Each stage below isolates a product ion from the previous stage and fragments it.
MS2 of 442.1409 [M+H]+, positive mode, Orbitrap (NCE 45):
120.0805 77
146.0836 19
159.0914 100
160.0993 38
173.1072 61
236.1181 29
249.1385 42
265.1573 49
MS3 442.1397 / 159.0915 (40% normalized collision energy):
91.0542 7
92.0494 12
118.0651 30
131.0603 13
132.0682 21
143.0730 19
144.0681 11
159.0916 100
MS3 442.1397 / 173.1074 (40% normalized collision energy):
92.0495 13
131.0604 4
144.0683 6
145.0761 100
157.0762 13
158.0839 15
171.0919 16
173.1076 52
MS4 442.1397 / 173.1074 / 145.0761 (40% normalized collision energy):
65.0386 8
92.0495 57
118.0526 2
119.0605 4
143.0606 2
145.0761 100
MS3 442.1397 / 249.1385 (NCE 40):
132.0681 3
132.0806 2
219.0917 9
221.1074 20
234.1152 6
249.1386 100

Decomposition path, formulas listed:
C23H22F2N3O2S+, minus C13H11F2NO2S gives C10H11N2+
C23H22F2N3O2S+, minus C12H9F2NO2S gives C11H13N2+, minus C2H4 gives C9H9N2+
C23H22F2N3O2S+, minus C6H5F2NO2S gives C17H17N2+
Which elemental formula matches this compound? C23H21F2N3O2S. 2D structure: CCn1c(CCc2ccccc2NS(=O)(=O)c2cc(F)ccc2F)nc2ccccc21. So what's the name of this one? N-{2-[2-(1-ETHYL-1H-1,3-BENZODIAZOL-2-YL)ETHYL]PHENYL}-2,5-DIFLUOROBENZENE-1-SULFONAMIDE.
